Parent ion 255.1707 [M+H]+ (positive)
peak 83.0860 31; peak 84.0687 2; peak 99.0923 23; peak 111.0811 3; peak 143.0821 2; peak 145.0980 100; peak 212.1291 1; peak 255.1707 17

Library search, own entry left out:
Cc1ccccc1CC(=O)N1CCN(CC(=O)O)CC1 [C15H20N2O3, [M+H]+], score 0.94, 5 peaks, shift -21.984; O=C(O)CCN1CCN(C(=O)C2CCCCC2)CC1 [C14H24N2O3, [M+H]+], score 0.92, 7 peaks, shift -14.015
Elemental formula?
C13H22N2O3
Assign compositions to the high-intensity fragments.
145.0980 C6H13N2O2+; 99.0923 C5H11N2+; 83.0860 C6H11+
Inferred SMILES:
O=C(O)CN1CCN(C(=O)C2CCCCC2)CC1
Substance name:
2-(4-cyclohexanecarbonylpiperazin-1-yl)acetic acid
Instrument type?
Bruker timsTOF Pro 2
Collision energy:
stepped 20/40/60 eV
Collision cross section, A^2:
166.1
